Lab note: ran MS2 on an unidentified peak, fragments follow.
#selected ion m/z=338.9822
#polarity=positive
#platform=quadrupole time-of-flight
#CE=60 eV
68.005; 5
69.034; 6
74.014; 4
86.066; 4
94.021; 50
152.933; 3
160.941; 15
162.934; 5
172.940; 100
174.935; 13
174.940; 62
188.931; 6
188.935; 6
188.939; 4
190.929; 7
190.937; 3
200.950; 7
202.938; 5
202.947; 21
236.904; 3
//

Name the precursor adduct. [M+H]+
Fragmentation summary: 172.940 C6H3BrF+; 94.021 C6H3F+; 74.014 C6H2+; 69.034 C4H5O+
Formula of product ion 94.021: C6H3F+
Formula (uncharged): C10H12BrFN2O3S
Rings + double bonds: 5
Report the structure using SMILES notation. CC(C)(NS(=O)(=O)c1ccc(F)cc1Br)C(N)=O
